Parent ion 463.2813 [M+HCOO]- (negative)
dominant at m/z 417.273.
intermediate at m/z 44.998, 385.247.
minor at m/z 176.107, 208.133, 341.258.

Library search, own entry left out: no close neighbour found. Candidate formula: C24H38N2O4. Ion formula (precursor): C25H39N2O6-. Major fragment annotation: 44.998 CHO2-. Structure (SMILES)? COC(=O)C(CC(C)C)NC(=O)C(CC(C)C)NC(=O)c1ccc(C(C)(C)C)cc1. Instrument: Orbitrap ID-X. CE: NCE 15.
